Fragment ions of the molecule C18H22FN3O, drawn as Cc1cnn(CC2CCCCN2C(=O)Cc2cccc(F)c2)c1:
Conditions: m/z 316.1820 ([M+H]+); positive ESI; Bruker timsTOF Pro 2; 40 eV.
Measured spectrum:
moz:98.0970; ab:0.44; ion:C6H12N+ | moz:109.0455; ab:0.16; ion:C7H6F+ | moz:234.1298; ab:1.00; ion:C14H17FNO+
